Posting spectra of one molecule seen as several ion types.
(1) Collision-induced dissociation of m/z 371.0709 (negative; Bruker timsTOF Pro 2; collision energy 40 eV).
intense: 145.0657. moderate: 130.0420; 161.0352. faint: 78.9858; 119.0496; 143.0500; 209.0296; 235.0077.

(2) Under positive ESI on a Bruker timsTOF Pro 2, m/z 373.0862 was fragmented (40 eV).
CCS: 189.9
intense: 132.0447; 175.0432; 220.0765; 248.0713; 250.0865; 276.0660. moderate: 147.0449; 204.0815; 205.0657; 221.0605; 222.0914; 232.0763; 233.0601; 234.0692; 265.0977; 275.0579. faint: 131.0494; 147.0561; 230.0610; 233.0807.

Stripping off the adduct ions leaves 372.0782 from 371.0709 as [M-H]-; 372.0789 from 373.0862 as [M+H]+.
{"formula": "C18H16N2O5S", "fragments": "from the [M+H]+ precursor, 276.0660 C17H10NO3+, 250.0865 C16H12NO2+, 248.0713 C16H10NO2+, 220.0765 C15H10NO+, 132.0447 C8H6NO+", "smiles": "CS(=O)(=O)Cc1c(C(=O)Nc2cccc(C(N)=O)c2)oc2ccccc12", "name": "N-(3-carbamoylphenyl)-3-(methanesulfonylmethyl)-1-benzofuran-2-carboxamide"}
